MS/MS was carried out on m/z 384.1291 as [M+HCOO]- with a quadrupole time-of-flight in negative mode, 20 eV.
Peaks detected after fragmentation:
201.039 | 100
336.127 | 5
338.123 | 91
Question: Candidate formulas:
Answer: C17H22FNO3S (+1.3 ppm), C17H20ClF2N3 (-1.4 ppm), C13H22FNO8 (-6.0 ppm); 51 CHNOPSFCl formulas within 10 ppm
Question: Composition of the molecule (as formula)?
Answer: C17H22FNO3S
Question: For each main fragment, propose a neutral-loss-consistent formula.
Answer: 338.123 C17H21FNO3S-; 201.039 C9H10FO2S-
Question: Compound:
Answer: N-[(cyclohex-3-en-1-yl)methyl]-2-fluoro-5-(propane-2-sulfonyl)benzamide
Question: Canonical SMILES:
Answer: CC(C)S(=O)(=O)c1ccc(F)c(C(=O)NCC2CC=CCC2)c1
